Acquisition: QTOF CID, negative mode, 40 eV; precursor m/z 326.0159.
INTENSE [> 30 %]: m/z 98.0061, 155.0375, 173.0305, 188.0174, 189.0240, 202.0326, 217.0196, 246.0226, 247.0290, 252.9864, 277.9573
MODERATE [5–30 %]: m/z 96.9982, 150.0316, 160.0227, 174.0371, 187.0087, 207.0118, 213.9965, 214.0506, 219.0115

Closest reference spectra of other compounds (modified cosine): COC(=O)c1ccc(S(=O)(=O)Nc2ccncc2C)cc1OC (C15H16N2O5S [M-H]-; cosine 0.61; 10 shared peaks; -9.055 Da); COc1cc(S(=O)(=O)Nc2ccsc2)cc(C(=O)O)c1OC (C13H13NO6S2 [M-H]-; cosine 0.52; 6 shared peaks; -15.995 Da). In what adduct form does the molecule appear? [M-H]-. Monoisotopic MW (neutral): 327.0235. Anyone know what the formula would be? C13H13NO5S2. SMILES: COC(=O)c1ccc(S(=O)(=O)Nc2ccsc2)cc1OC.
